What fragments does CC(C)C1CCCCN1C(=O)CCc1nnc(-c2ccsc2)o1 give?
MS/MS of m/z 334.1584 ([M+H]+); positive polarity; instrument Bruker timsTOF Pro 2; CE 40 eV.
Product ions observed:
Ion m/z	INTENSITY	annotation
69.0701	37	C5H9+
109.0111	85
110.0065	56
110.9903	109
116.0510	20
128.1436	81	C8H18N+
136.0221	616
137.0195	150
138.0184	41
151.0326	36	C7H7N2S+
153.0122	57	C6H5N2OS+
165.0124	182	C7H5N2OS+
179.0278	69	C8H7N2OS+
206.0388	38	C9H8N3OS+
207.0227	1000
209.0202	72
210.1494	24
250.0107	27
CCS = 183.6
